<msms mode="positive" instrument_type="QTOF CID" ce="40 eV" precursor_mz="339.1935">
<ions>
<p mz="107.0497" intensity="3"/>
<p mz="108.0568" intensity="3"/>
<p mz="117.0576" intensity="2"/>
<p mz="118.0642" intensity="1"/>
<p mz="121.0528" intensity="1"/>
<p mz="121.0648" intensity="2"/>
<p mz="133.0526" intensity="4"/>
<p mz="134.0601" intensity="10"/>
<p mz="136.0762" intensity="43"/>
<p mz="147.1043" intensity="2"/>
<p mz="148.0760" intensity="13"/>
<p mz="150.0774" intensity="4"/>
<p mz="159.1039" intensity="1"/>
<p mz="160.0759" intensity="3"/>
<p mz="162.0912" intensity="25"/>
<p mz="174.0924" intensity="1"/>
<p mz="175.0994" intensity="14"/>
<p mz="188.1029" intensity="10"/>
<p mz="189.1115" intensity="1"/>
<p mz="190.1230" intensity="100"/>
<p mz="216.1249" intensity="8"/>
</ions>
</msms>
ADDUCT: [M+H]+
FRAGMENTS: 190.1230 C12H16NO+; 175.0994 C9H11N4+; 162.0912 C10H12NO+; 148.0760 C9H10NO+; 136.0762 C8H10NO+
FORMULA: C18H22N6O
RDBE: 11
SMILES: COc1cccc(N2CCC(Nc3ncnc4c3cnn4C)CC2)c1
NAME: 1-(3-methoxyphenyl)-N-{1-methyl-1H-pyrazolo[3,4-d]pyrimidin-4-yl}piperidin-4-amine
